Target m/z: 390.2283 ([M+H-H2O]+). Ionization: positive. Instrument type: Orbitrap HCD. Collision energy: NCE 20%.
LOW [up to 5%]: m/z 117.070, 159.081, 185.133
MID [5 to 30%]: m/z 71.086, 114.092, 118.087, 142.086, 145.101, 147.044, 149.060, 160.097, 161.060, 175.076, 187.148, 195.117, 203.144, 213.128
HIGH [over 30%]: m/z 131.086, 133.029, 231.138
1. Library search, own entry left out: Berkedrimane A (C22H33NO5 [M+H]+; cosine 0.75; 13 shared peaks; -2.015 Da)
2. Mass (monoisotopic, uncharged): 407.2308
3. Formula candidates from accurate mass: C15H33N7O4S (+0.3 ppm), C22H33NO6 (+2.0 ppm), C16H34F4N3O2P (-2.2 ppm), C11H32F2N9O3P (-4.4 ppm); 25 CHNOPSFCl formulas within 5 ppm
4. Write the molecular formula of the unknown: C22H33NO6
5. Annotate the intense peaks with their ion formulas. 231.138 C15H19O2+, 213.128 C15H17O+, 160.097 C7H14NO3+, 133.029 C8H5O2+, 131.086 C10H11+
6. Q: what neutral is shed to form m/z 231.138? C7H13NO3
7. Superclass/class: Organoheterocyclic compounds > Naphthofurans
8. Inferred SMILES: C1C=C2C(=O)OCC2(O)C2(C)C(OC(=O)C(NC(C)=O)C(C)C)CCC(C)(C)C12
9. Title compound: Berkedrimane B
